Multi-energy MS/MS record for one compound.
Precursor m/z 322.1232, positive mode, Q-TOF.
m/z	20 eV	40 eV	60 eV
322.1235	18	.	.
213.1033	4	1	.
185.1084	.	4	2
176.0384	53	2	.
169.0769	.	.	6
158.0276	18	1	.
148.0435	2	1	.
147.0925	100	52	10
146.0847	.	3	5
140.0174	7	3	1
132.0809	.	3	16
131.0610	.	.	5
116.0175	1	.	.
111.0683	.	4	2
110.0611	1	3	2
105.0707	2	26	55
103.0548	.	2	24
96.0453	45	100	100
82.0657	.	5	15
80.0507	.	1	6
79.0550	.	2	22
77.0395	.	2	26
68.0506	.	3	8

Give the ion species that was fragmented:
[M+H]+
Dominant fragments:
147.0925 C9H11N2+, 105.0707 C8H9+, 103.0548 C8H7+, 82.0657 C5H8N+, 77.0395 C6H5+
Formula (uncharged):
C15H19N3O3S
Structure, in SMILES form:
Cc1cc(C)cc(-c2noc(CC3CNCCS3(=O)=O)n2)c1
Identify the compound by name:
2-{[3-(3,5-dimethylphenyl)-1,2,4-oxadiazol-5-yl]methyl}-1lambda6-thiomorpholine-1,1-dione
